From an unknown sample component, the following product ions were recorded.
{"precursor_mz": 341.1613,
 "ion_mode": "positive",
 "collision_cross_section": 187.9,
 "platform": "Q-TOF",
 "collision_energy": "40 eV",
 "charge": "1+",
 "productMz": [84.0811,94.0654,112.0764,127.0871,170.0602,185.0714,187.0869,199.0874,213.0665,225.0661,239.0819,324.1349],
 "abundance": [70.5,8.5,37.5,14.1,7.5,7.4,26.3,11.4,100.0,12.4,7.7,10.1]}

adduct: [M+H]+
precursor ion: C18H21N4O3+
fragments: 324.1349 C18H18N3O3+; 225.0661 C13H9N2O2+; 213.0665 C12H9N2O2+; 199.0874 C12H11N2O+; 187.0869 C11H11N2O+; 127.0871 C6H11N2O+; 112.0764 C6H10NO+; 84.0811 C5H10N+
formula: C18H20N4O3
groups: amide; urea; benzene ring; pyridine; piperidine
smiles: NC(=O)N1CCCC(C(=O)Nc2cccc(Oc3ccncc3)c2)C1
